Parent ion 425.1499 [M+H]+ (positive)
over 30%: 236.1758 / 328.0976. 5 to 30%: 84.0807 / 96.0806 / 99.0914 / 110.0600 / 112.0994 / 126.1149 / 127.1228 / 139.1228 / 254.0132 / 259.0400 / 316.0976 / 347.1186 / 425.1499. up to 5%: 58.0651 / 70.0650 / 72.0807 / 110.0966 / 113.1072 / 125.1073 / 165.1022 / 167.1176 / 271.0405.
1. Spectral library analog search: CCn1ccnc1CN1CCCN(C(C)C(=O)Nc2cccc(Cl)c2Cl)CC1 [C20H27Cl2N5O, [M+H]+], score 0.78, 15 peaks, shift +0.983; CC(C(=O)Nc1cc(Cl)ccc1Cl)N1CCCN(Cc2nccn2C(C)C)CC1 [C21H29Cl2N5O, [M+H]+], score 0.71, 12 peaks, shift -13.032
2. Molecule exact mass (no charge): 424.1433
3. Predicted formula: C20H26Cl2N4O2
4. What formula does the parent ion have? C20H27Cl2N4O2+
5. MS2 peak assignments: 328.0976 C15H20Cl2N3O+; 254.0132 C12H10Cl2NO+; 236.1758 C13H22N3O+; 139.1228 C8H15N2+; 127.1228 C7H15N2+; 126.1149 C7H14N2+; 112.0994 C6H12N2+; 110.0600 C6H8NO+
6. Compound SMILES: Cc1nc(CN2CCCN(C(C)C(=O)Nc3cccc(Cl)c3Cl)CC2)oc1C
7. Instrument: Orbitrap ID-X
8. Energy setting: NCE 30%
